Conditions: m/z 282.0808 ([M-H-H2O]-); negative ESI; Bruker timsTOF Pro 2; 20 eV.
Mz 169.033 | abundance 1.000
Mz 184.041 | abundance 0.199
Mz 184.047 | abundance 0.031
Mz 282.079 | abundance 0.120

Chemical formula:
C13H19NO5S
Give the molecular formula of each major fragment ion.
169.033 C8H9O2S-
Structure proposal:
COc1cc(C)c(S(=O)(=O)N(C)C(C)C(=O)O)cc1C
